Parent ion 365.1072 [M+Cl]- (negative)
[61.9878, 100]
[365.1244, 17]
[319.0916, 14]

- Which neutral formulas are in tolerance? C18H19FN2O3 (-0.5 ppm), C20H23ClO2 (-2.6 ppm), C15H20F2N2O4 (-4.0 ppm); 30 CHNOPSFCl formulas within 5 ppm
- State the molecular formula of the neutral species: C18H19FN2O3
- Count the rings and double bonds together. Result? 10
- Elucidated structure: N(Cc1ccc(F)cc1)C(=O)c1c(OC)cc(=O)n2c1CCCC2
- Which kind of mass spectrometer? Orbitrap ID-X
- Collision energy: 20% (normalized)
